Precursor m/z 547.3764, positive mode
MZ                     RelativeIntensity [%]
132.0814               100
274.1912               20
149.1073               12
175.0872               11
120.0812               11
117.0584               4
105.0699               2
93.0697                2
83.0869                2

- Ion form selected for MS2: [2M+H]+
- What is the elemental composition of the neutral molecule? C16H23N3O
- Functional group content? secondary amine, urea, benzene ring
- What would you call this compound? 1-cyclohexyl-3-[(2,3-dihydro-1H-isoindol-5-yl)methyl]urea
- Annotation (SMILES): O=C(NCc1ccc2c(c1)CNC2)NC1CCCCC1
- Instrument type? Bruker timsTOF Pro 2
- Collision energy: 60 eV
- CCS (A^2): 240.4
